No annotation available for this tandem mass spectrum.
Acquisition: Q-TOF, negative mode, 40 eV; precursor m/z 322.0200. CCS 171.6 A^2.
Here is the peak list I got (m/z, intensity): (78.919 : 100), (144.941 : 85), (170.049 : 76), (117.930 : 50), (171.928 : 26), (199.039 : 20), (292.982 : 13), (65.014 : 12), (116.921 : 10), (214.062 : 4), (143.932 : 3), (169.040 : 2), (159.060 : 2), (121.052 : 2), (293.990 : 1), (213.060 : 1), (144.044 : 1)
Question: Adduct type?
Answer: [M-H]-
Question: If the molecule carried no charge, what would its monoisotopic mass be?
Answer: 323.0269
Question: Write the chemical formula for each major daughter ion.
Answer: 292.982 C11H8BrN3O2-, 171.928 C4HBrN2O-, 144.941 C3H2BrN2-, 78.919 Br-, 65.014 C3HN2-
Question: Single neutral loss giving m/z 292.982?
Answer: C2H5
Question: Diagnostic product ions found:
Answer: 78.919 = bromide
Question: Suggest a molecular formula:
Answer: C13H14BrN3O2
Question: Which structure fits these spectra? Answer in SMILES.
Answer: CCOc1ccc(NC(=O)c2[nH]ncc2Br)cc1C
Question: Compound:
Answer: 4-bromo-N-(4-ethoxy-3-methylphenyl)-1H-pyrazole-5-carboxamide
